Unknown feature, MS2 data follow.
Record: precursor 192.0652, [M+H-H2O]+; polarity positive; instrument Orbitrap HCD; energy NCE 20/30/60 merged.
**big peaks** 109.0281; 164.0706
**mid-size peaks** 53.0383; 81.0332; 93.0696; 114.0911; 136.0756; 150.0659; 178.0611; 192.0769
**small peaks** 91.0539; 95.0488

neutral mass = 209.0688
neutral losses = CO (carbon monoxide) to 164.0706
formula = C10H11NO4
rdbe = 6
smiles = Cc1ccoc1C(=O)NC1(C(=O)O)CC1
